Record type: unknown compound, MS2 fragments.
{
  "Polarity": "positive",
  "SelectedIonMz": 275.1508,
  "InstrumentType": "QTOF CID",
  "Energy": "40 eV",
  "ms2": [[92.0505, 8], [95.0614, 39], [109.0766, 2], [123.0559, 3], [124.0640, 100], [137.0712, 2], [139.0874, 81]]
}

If [M+H]+ is correct, the neutral compound is 275.1508 - 1.0073 = 274.1435 Da.
Searched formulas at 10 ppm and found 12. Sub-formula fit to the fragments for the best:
C14H18N4O2 +2.0 ppm, 100%
C11H19FN4O3 -2.2 ppm, 100%
C12H23N2O3P -4.0 ppm, 100%
Rather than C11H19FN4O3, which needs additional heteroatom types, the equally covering C14H18N4O2 is selected (+2.0 ppm, RDBE 8).
Identify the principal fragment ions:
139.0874 C7H11N2O+, loss of C7H8N2O
124.0640 C6H8N2O+, loss of C8H11N2O
95.0614 C5H7N2+, loss of C9H12N2O2
92.0505 C6H6N+, loss of C8H13N3O2
The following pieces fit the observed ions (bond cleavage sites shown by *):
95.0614 *Cc1cnn(C)c1
92.0505 *c1ccc(C)nc1*
The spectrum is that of N-(3-methoxy-6-methylpyridin-2-yl)-3-(1-methyl-1H-pyrazol-4-yl)propanamide, C14H18N4O2, SMILES COc1ccc(C)nc1NC(=O)CCc1cnn(C)c1.
